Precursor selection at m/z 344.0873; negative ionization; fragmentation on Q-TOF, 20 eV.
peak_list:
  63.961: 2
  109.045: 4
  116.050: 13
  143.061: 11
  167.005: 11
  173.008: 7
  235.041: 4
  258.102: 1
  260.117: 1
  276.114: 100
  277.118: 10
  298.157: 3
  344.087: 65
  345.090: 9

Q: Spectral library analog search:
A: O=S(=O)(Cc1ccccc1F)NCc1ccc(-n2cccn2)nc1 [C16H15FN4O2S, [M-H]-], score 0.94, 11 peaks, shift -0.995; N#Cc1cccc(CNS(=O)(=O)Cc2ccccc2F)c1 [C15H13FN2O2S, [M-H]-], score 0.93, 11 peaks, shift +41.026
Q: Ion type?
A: [M-H]-
Q: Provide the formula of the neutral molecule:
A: C17H16FN3O2S
Q: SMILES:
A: O=S(=O)(Cc1ccccc1F)NCc1ccccc1-n1ccnc1
